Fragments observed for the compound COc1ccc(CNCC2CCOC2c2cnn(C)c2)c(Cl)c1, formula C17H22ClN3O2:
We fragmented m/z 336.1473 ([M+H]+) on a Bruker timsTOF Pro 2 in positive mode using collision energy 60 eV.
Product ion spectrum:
84.9841 (128), 91.0549 (331), 111.9957 (179), 112.0074 (94), 125.0161 (72), 155.0262 (999)
CCS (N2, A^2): 178.1
